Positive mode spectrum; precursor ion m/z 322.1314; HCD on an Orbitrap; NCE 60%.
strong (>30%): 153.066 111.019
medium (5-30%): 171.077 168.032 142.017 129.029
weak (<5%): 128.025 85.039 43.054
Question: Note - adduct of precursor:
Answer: [M+H]+
Question: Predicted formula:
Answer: C16H20ClN3O2
Question: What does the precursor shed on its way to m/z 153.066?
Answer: C9H12ClN
Question: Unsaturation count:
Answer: 8
Question: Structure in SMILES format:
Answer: CCCOc1nn(CCC)cc1C(=O)Nc1ccccc1Cl
